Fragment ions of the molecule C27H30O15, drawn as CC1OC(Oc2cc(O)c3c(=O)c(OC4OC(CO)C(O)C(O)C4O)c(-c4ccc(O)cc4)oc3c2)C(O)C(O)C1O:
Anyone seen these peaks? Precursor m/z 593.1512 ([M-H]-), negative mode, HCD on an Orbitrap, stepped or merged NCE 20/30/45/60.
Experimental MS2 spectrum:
mass | intensity
:--- | :---
227.0335 | 0.05
255.0286 | 0.35
257.0449 | 0.02
283.0234 | 1.00
284.0308 | 0.04
285.0390 | 0.32
430.0894 | 0.13
431.0964 | 0.14
447.0915 | 0.10
593.1487 | 0.05
